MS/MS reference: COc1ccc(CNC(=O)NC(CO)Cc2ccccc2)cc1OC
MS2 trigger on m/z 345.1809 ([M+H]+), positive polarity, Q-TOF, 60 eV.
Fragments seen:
[77.039:84] C6H5+
[79.055:99] C6H7+
[80.063:53] C6H8+
[89.039:54] C7H5+
[90.047:115] C7H6+
[91.055:999] C7H7+
[105.034:95] C7H5O+
[105.070:64] C8H9+
[106.042:116] C7H6O+
[107.050:806] C7H7O+
[115.055:52] C9H7+
[117.070:149] C9H9+
[118.041:50] C8H6O+
[135.045:222] C8H7O2+
[151.076:829] C9H11O2+
